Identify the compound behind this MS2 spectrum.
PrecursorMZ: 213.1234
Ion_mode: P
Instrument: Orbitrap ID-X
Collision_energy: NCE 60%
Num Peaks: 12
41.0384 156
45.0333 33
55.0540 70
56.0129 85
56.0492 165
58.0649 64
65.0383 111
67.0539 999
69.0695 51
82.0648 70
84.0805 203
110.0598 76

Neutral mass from [M+H]+: 213.1234 - 1.0073 = 212.1161 Da.
3 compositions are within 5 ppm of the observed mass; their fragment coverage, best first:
C10H16N2O3 +0.1 ppm, 100%
C8H18F2N2S +1.2 ppm, 34%
C5H17ClN6O +4.2 ppm, 5%
Annotation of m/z 56.0129 as C2H2NO+ requires C10H16N2O3; C8H18F2N2S cannot supply it.
C10H16N2O3 accounts for the largest share of fragment intensity and is selected (+0.1 ppm, RDBE 4).
Annotated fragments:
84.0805 C5H10N+, loss of C5H7NO3; tetrahydropyridinium (piperidine type)
67.0539 C5H7+, loss of C5H10N2O3
65.0383 C5H5+, loss of C5H12N2O3
56.0492 C3H6N+, loss of C7H11NO3
41.0384 C3H5+, loss of C7H12N2O3
Give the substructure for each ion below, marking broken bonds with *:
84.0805 *C1CCN(*)CC1
56.0492 *NC1CC1
Record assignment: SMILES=O=C(O)C1CCN(C(=O)NC2CC2)CC1; formula=C10H16N2O3
